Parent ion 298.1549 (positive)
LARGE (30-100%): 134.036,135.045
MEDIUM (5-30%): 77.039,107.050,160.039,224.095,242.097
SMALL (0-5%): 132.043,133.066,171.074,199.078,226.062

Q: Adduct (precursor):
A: [M+H]+
Q: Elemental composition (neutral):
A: C17H19N3O2
Q: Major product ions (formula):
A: 135.045 C8H7O2+; 134.036 C6H4N3O+; 77.039 C6H5+
Q: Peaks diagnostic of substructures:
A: 135.045 = methylenedioxybenzyl or methoxybenzoyl; 77.039 = phenyl
Q: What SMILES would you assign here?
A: COc1cccc(C(=O)Nc2cc(C#N)cn2C(C)(C)C)c1
Q: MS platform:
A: Bruker timsTOF Pro 2
Q: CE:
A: 40 eV
Q: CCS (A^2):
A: 174.7
